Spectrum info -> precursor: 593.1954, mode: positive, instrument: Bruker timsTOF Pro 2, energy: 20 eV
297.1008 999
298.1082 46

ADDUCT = [2M+H]+
NEUTRAL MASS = 296.0928
FORMULA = C14H17ClN2O3
RDBE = 7
